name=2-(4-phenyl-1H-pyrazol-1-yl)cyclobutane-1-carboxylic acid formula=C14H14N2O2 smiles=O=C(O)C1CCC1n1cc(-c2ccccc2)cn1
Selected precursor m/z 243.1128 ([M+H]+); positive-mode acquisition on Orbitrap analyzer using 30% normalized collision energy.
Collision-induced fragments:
> 30 %: 171.0916 [C11H11N2+]
5–30 %: 53.0384 [C4H5+], 55.0177 [C3H3O+], 73.0281 [C3H5O2+], 81.0332 [C5H5O+], 225.1023 [C14H13N2O+]
≤ 5 %: 145.0759 [C9H9N2+], 197.1074 [C13H13N2+]
